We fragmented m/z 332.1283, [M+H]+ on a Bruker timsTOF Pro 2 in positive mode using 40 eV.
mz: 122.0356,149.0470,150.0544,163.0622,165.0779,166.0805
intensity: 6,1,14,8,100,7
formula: C16H18ClN5O
smiles: CN(C)c1ncc(NC(=O)N2CCc3cc(Cl)ccc3C2)cn1
